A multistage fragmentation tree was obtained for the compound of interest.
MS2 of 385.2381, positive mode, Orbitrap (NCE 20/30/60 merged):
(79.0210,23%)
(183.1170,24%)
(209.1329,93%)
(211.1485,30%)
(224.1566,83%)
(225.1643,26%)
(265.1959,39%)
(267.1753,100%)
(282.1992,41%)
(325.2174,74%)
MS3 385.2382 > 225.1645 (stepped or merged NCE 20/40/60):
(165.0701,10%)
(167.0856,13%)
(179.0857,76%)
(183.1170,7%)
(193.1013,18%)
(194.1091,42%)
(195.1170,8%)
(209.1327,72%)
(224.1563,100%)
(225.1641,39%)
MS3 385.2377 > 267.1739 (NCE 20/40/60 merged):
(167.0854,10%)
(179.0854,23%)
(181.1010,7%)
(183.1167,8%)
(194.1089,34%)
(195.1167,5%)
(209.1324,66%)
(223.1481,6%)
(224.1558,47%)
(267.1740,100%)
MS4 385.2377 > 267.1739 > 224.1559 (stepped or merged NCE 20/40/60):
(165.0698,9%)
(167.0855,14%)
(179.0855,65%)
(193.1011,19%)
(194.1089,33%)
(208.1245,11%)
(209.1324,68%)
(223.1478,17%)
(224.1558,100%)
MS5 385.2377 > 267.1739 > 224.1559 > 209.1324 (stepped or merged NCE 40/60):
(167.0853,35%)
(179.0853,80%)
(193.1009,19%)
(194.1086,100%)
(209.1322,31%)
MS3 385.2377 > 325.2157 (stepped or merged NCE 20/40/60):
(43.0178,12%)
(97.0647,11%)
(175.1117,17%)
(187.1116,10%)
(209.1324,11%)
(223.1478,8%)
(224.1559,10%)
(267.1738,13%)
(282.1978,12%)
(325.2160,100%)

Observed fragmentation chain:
C24H33O4+ -(C7H12O4)-> C17H21+
C24H33O4+ -(C5H10O3)-> C19H23O+ -(C2H3O)-> C17H20+ -(CH3)-> C16H17+
C24H33O4+ -(C2H4O2)-> C22H29O2+
ADDUCT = [M+H]+
FORMULA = C24H32O4
NAME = Megestrol acetate
SMILES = CC(=O)OC1(C(C)=O)CCC2C3C=C(C)C4=CC(=O)CCC4(C)C3CCC21C
